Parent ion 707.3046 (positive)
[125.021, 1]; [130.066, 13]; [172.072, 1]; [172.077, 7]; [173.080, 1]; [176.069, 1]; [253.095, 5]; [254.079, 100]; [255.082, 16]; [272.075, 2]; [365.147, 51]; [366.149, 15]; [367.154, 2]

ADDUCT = [2M+Na]+
NEUTRAL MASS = 342.1580
FORMULA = C19H22N2O4
FRAGMENTS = 365.147 C19H22N2NaO4+, 254.079 C13H13NNaO3+, 253.095 C13H14N2NaO2+, 172.077 C11H10NO+, 130.066 C9H8N+
RDBE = 10
SMILES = CC(=O)N1C=Cc2ccccc2C1CC(=O)NC1(C(=O)O)CCCC1
INSTRUMENT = Bruker timsTOF Pro 2
COLLISION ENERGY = 60 eV
CCS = 266.1
